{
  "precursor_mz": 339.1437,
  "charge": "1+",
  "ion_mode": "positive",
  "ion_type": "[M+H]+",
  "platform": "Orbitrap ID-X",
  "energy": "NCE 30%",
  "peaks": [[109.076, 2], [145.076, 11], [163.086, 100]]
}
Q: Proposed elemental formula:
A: C16H17F3N4O
Q: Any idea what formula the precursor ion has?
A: C16H18F3N4O+
Q: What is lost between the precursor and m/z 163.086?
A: C7H7F3N2
Q: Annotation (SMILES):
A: Cc1ccnc(NC(=O)CCn2nc(C(F)(F)F)cc2C2CC2)c1
